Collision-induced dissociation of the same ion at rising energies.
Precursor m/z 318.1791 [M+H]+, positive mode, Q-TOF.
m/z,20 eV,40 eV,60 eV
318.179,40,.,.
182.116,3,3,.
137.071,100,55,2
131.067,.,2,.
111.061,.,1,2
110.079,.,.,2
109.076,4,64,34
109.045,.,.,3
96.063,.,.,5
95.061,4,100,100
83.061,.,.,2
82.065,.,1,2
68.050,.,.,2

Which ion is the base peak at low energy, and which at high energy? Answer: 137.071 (C7H9N2O+) and 95.061 (C5H7N2+), respectively.
Question: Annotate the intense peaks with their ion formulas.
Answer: 137.071 C7H9N2O+, 109.076 C6H9N2+, 95.061 C5H7N2+
Question: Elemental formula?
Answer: C15H22F3N3O
Question: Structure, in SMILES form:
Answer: CN(C(=O)CCc1ccn(C)n1)C1CCC(C(F)(F)F)CC1
